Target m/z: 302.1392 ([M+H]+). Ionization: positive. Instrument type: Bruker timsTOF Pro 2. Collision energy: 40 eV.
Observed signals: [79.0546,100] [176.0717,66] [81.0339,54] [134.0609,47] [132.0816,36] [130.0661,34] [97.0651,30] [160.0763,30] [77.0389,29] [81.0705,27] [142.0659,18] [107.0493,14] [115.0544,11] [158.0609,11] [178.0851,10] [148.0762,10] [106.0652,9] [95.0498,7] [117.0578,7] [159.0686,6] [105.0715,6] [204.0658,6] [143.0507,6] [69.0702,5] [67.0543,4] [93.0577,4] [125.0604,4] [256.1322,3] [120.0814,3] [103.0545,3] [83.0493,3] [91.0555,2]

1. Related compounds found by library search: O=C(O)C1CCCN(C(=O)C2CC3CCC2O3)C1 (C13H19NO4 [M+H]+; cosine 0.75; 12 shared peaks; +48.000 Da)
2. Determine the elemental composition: C17H19NO4
3. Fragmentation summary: 176.0717 C10H10NO2+; 160.0763 C10H10NO+; 134.0609 C8H8NO+; 132.0816 C9H10N+; 130.0661 C9H8N+; 97.0651 C6H9O+; 81.0339 C5H5O+; 79.0546 C6H7+
4. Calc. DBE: 9
5. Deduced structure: O=C(Nc1ccc(C2CC2C(=O)O)cc1)C1CC2CCC1O2
